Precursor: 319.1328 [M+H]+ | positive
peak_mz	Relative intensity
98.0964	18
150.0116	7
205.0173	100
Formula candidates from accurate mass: C8H21Cl2FN8 (+1.6 ppm), C16H19ClN4O (+2.5 ppm), C14H24ClN2O2P (-2.7 ppm), C15H19N4O2P (+3.0 ppm); 55 CHNOPSFCl formulas within 10 ppm. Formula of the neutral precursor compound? C16H19ClN4O. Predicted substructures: amide; primary amine; benzene ring; piperidine; pyrazole; aryl chloride. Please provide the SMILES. CC1CC(N)CCN1C(=O)c1cc(-c2ccc(Cl)cc2)n[nH]1. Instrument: Bruker timsTOF Pro 2. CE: 40 eV. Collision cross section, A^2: 180.0.
